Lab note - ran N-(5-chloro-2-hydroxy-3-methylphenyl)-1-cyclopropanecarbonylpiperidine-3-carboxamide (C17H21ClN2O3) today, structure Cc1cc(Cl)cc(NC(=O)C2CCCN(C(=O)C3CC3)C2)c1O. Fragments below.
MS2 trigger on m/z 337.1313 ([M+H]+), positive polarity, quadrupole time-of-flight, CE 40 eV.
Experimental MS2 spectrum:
Big peaks (>30%): 152.1071,112.0762,84.0816. Mid-size peaks (5-30%): 180.1026,110.0605,69.0343. Small peaks (<5%): 251.0935,234.0684,222.0685.
Ion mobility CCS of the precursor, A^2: 181.7
